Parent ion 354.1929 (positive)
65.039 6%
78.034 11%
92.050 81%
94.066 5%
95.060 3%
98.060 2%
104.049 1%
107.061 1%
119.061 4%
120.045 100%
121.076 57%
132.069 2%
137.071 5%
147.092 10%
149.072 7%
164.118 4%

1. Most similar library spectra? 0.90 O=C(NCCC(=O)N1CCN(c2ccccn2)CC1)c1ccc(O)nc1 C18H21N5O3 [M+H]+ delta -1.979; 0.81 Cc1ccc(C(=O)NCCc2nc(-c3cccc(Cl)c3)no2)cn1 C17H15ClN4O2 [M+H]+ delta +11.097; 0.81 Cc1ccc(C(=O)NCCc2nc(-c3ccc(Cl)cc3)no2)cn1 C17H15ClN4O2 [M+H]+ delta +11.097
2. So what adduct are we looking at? [M+H]+
3. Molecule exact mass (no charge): 353.1852
4. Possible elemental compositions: C19H23N5O2 (+1.3 ppm), C11H24F5N5O2 (+1.7 ppm), C14H23F4N5O (+5.0 ppm), C16H29F2NO3S (+5.7 ppm), C19H28FNO2S (+8.9 ppm); 34 CHNOPSFCl formulas within 10 ppm
5. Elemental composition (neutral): C19H23N5O2
6. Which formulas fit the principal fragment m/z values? 149.072 C8H9N2O+; 147.092 C9H11N2+; 137.071 C7H9N2O+; 121.076 C7H9N2+; 120.045 C7H6NO+; 94.066 C6H8N+; 92.050 C6H6N+; 78.034 C5H4N+
7. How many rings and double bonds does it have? 11
8. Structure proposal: Cc1ccc(C(=O)NCCC(=O)N2CCN(c3ccccn3)CC2)cn1
9. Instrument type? Bruker timsTOF Pro 2
10. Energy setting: 60 eV
11. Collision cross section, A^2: 179.2
